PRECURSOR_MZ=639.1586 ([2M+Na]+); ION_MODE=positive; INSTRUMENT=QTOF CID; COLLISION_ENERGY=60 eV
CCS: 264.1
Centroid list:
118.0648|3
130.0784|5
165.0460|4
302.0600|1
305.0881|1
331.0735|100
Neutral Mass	308.0840
Precursor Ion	C28H28Cl2F2N8NaO2+
Formula	C14H14ClFN4O
Smiles	c1ccc(Cl)c(F)c1-n1cc(C(=O)NC2(C)CCC2)nn1
